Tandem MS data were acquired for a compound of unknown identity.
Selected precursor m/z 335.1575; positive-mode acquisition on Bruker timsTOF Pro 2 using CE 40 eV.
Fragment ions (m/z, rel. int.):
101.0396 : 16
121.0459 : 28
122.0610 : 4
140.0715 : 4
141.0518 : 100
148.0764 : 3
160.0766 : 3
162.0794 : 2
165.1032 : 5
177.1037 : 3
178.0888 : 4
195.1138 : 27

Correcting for [M+H]+, the parent compound comes out at 335.1575 - 1.0073 = 334.1502 Da.
Elemental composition C18H20F2N2O2 (+2.8 ppm, RDBE 9), picked from 51 formulas within 10 ppm.
Fragment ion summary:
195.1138 C10H15N2O2+, loss of C8H6F2
141.0518 C8H7F2+, loss of C10H14N2O2
140.0715 C7H10NO2+, loss of C11H11F2N
Proposed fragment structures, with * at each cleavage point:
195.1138 *NC1CCOC1c1ccc(OC)nc1
141.0518 *C(C)c1ccc(F)cc1F
140.0715 *OC(*)c1ccc(OC)nc1
So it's COc1ccc(C2OCCC2NC(C)c2ccc(F)cc2F)cn1, which fits C18H20F2N2O2.
